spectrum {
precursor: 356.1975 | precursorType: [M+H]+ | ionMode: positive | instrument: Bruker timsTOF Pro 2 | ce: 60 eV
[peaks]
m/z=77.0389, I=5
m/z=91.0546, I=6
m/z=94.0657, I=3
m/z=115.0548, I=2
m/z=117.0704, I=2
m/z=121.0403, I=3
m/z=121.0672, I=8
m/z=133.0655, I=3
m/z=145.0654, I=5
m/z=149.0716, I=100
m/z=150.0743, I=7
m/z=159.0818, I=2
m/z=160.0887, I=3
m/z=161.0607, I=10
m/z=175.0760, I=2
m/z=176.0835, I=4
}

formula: C20H25N3O3
smiles: C1CCc2c(n[nH]c2C(=O)N2CCCC2c2cc(OC)ccc2OC)C1
